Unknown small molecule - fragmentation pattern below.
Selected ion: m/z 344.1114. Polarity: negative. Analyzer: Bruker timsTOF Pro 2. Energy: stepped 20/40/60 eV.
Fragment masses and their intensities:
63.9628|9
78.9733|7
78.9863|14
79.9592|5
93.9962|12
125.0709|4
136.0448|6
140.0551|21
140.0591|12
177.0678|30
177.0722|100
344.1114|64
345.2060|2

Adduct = [M-H]-
Fragments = 140.0551 C7H10NS-; 136.0448 C4H10NO2S-; 125.0709 C6H9N2O-; 93.9962 CH4NO2S-; 79.9592 O3S-; 78.9863 CH3O2S-; 78.9733 HNO2S-; 63.9628 O2S-
Formula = C14H23N3O3S2
Rdbe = 5
Groups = sulfonamide, urea, piperidine, thiophene
Name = 1-(1-methanesulfonylpiperidin-3-yl)-3-[1-(5-methylthiophen-2-yl)ethyl]urea
Smiles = Cc1ccc(C(C)NC(=O)NC2CCCN(S(C)(=O)=O)C2)s1
